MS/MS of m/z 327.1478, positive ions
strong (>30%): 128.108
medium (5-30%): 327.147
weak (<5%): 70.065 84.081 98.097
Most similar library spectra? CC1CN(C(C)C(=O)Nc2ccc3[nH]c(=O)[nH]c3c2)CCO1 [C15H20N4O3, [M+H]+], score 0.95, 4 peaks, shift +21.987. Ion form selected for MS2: [M+H]+. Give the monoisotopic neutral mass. 326.1397. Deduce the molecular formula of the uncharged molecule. C16H23ClN2O3. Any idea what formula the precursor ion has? C16H24ClN2O3+. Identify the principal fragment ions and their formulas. 128.108 C7H14NO+, 98.097 C6H12N+. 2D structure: C(=O)(Nc1cc(C)c(Cl)cc1OC)C(C)N1CCOC(C)C1. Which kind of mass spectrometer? Bruker timsTOF Pro 2. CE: 20/40/60 eV combined. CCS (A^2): 183.5.
